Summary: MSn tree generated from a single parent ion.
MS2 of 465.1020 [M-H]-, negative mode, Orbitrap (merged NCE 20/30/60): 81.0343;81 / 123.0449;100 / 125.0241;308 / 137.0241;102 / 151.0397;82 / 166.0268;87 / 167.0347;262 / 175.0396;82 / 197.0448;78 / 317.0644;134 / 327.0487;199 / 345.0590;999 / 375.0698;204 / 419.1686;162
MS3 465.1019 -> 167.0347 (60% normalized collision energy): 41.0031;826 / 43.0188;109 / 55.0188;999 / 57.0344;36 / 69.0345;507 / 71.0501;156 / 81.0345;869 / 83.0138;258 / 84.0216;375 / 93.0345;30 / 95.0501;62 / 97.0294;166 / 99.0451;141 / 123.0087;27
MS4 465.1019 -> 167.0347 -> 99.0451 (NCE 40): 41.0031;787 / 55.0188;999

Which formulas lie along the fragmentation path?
C21H21O12- -(C13H14O8)-> C8H7O4- -(C3O2)-> C5H7O2-
Q: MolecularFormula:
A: C21H22O12
Q: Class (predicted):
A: Flavonoids / Flavonoid glycosides
Q: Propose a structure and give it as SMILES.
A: O=C1c2c(cc(O)c(C3OC(CO)C(O)C(O)C3O)c2O)OC(c2ccc(O)c(O)c2)C1O
Q: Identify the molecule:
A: Ulmoside A
